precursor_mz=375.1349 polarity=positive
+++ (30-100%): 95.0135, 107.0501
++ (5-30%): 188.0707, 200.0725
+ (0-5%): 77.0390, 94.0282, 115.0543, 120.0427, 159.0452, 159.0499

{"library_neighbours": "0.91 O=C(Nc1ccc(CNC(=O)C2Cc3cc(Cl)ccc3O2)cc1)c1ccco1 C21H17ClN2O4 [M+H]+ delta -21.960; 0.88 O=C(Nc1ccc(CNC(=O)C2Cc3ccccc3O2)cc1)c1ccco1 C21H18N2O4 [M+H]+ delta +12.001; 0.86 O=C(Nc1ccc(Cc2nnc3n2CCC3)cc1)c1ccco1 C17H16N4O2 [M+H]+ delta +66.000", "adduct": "[M+H]+", "neutral_mass": "374.1267", "formula": "C22H18N2O4", "fragments": "200.0725 C12H10NO2+, 188.0707 C11H10NO2+, 159.0452 C10H7O2+, 107.0501 C7H7O+, 95.0135 C5H3O2+", "groups": "amide, benzene ring, furan", "smiles": "C(=O)(Nc1ccc(CNC(=O)C2=Cc3ccccc3OC2)cc1)c1ccco1", "name": "N-{[4-(furan-2-amido)phenyl]methyl}-2H-chromene-3-carboxamide", "instrument": "Bruker timsTOF Pro 2", "collision_energy": "40 eV", "ccs": "199.6"}
